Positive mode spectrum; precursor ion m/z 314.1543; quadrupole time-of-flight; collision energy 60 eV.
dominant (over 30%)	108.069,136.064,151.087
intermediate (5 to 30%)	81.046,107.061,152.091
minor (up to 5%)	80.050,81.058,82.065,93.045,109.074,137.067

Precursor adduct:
[M+H]+
Molecular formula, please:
C14H23N3O3S
Functional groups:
amide, pyrazole
Give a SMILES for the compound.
CC(C)c1cc(C(=O)N2CCS(=O)(=O)C(C)(C)C2)nn1C
